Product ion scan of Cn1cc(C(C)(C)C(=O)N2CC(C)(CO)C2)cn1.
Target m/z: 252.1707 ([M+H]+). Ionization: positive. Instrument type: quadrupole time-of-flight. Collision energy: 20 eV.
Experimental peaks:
1) m/z: 102.0917 | i: 82 | ion: C5H12NO+
2) m/z: 123.0922 | i: 999 | ion: C7H11N2+
3) m/z: 142.1234 | i: 76 | ion: C8H16NO+
4) m/z: 170.1182 | i: 24 | ion: C9H16NO2+
5) m/z: 252.1712 | i: 763 | ion: C13H22N3O2+
